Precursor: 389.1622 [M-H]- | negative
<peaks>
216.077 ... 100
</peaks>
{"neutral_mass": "390.1692", "formula": "C22H22N4O3", "fragments": "216.077 C11H10N3O2-", "smiles": "COCc1cc(=O)n(CC(=O)Nc2ccc3c(c2)CCC3)c(-c2ccncc2)n1", "instrument": "Orbitrap ID-X", "collision_energy": "NCE 20%"}
